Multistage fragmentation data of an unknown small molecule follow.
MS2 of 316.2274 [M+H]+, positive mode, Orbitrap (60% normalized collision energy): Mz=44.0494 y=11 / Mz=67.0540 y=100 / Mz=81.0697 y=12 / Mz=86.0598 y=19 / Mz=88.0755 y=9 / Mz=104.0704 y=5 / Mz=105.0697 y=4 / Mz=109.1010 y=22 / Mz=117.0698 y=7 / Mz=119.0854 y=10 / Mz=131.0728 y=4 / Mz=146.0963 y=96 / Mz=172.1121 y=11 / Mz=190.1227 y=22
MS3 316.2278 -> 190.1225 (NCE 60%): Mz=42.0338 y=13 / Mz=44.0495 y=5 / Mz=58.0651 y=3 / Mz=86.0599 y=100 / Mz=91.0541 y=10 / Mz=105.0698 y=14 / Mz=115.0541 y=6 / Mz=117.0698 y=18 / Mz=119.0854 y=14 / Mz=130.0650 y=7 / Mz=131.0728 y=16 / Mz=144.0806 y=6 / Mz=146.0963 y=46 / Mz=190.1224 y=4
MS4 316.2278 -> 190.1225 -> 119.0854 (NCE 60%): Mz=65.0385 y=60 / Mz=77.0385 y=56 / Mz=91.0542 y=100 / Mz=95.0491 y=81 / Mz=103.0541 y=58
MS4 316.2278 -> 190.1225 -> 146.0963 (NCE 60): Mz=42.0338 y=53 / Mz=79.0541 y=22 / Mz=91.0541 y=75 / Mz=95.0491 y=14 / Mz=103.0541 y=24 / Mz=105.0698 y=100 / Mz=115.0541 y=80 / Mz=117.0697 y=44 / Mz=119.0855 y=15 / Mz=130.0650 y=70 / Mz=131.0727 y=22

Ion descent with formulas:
C20H30NO2+ -(C8H14O)-> C12H16NO+ -(C3H5NO)-> C9H11+
C20H30NO2+ -(C8H14O)-> C12H16NO+ -(C2H4O)-> C10H12N+
formula: C20H29NO2
smiles: C(O)(COCC1CC2CCC1C2)CN1CCc2ccccc2C1
